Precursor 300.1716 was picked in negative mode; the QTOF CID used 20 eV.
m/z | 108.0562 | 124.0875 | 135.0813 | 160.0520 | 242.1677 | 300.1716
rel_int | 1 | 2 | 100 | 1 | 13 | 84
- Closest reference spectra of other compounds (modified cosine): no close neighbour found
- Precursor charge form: [M-H]-
- Possible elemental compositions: C17H23N3O2 (-0.5 ppm), C10H23N9S (-2.8 ppm), C16H28ClNO2 (-6.6 ppm), C9H24FN5O5 (+9.1 ppm); 16 CHNOPSFCl formulas within 10 ppm
- What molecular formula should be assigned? C17H23N3O2
- What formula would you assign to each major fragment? 242.1677 C15H20N3-; 135.0813 C9H11O-
- Sum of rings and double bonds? 8
- SMILES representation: Cc1cc(C)c(OCC(=O)Nc2c(C)c(C)nn2C)c(C)c1
